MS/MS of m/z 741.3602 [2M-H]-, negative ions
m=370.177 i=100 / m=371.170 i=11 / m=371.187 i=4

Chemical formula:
C20H25N3O4
Which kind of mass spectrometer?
Bruker timsTOF Pro 2
Collision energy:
20 eV
Collision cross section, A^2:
268.2
